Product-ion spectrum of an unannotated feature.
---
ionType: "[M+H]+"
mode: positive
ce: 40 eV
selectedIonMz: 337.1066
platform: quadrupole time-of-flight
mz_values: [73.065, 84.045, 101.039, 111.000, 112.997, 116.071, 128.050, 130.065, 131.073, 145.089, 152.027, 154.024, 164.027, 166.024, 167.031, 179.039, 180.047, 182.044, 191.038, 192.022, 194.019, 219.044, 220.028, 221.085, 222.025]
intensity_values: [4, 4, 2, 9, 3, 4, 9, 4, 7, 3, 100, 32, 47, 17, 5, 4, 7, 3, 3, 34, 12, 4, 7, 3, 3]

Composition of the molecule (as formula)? C15H17ClN4O3. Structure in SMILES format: COC(=O)C(C)(C)NC(=O)c1nnn(-c2cccc(Cl)c2)c1C. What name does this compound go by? methyl 2-{[1-(3-chlorophenyl)-5-methyl-1H-1,2,3-triazol-4-yl]formamido}-2-methylpropanoate.
